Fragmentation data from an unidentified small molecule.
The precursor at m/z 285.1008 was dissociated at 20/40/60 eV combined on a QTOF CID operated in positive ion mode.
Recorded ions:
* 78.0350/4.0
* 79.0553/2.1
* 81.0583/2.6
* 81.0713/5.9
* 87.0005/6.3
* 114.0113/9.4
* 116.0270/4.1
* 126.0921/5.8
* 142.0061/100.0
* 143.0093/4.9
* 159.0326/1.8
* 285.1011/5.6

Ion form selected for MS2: [M+H]+
Peak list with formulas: 142.0061 C6H5ClNO+, 114.0113 C5H5ClN+, 81.0713 C6H9+
The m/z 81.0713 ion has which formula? C6H9+
Neutral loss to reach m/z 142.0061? C7H13NO2
What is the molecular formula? C13H17ClN2O3
Putative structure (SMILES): Cn1cc(Cl)cc1C(=O)NC1CCC(C(=O)O)CC1
Exam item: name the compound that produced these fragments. 4-(4-chloro-1-methyl-1H-pyrrole-2-amido)cyclohexane-1-carboxylic acid
